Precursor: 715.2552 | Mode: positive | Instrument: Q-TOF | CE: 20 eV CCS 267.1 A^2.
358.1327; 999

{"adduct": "[2M+H]+", "formula": "C19H20ClN3O2", "precursor_ion": "C38H41Cl2N6O4+"}
